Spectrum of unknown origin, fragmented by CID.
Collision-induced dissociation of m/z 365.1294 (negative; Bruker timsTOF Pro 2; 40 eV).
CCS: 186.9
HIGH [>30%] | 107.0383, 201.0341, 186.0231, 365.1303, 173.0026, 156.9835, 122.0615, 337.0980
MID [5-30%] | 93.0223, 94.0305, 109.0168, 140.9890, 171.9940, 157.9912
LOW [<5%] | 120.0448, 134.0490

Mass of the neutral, [M-H]- basis: 365.1294 + 1.0073 = 366.1367 Da
A 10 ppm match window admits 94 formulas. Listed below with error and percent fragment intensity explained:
C15H20FN6O2P -0.7 ppm, 100%
C16H22N4O4S +1.4 ppm, 100%
C13H23FN4O5S -1.8 ppm, 100%
C14H24F2N4OS2 +2.0 ppm, 100%
C14H27N2O5PS -3.1 ppm, 100%
Result: C16H22N4O4S (+1.4 ppm, RDBE 8). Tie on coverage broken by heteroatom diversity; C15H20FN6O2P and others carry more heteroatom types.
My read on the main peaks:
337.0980 C14H17N4O4S-, loss of ethylene (C2H4)
201.0341 C7H9N2O3S-, loss of C9H12N2O
186.0231 C7H8NO3S-, loss of C9H13N3O
173.0026 C5H5N2O3S-, loss of C11H16N2O
171.9940 C5H4N2O3S-, loss of C11H17N2O
157.9912 C5H4NO3S-, loss of C11H17N3O
122.0615 C7H8NO-, loss of C9H13N3O3S
120.0448 C7H6NO-, loss of C9H15N3O3S
94.0305 C5H4NO-, loss of C11H17N3O3S
Annotation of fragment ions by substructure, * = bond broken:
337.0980 *Oc1ccc(S(=O)(=O)NC2CCCOC2c2cnn(C)c2)cn1
201.0341 *NS(=O)(=O)c1ccc(OCC)nc1
186.0231 *S(=O)(=O)c1ccc(OCC)nc1
173.0026 *NS(=O)(=O)c1ccc(O*)nc1
Identified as 6-ethoxy-N-[(2R,3S)-2-(1-methyl-1H-pyrazol-4-yl)oxan-3-yl]pyridine-3-sulfonamide (C16H22N4O4S); SMILES: CCOc1ccc(S(=O)(=O)NC2CCCOC2c2cnn(C)c2)cn1
